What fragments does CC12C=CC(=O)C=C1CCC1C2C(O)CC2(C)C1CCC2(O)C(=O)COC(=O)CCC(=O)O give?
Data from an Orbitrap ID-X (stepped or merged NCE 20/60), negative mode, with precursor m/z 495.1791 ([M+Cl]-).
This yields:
329.1744 100
295.1331 30
280.1096 25
187.0764 18
125.0608 17
359.1847 16
459.2010 9
172.0530 7
313.1435 4
311.1642 4
365.1024 3
